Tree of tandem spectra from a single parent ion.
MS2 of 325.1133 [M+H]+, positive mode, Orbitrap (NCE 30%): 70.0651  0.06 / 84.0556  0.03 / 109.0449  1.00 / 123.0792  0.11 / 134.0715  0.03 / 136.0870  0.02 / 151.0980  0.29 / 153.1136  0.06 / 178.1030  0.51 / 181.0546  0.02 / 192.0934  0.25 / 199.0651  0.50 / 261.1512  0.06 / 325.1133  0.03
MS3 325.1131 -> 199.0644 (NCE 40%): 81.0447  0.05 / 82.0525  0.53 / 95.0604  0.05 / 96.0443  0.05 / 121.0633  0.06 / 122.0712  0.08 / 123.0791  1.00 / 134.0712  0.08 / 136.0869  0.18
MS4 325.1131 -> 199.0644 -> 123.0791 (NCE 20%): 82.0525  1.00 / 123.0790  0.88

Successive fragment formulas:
C14H18FN4O2S+ -(C7H7FO)-> C7H11N4OS+ -(CH2NOS)-> C6H9N3+
1. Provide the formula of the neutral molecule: C14H17FN4O2S
2. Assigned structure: Cc1nc(C2CCCN2S(=O)(=O)Cc2cccc(F)c2)n[nH]1
3. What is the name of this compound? 3-{1-[(3-FLUOROPHENYL)METHANESULFONYL]PYRROLIDIN-2-YL}-5-METHYL-4H-1,2,4-TRIAZOLE
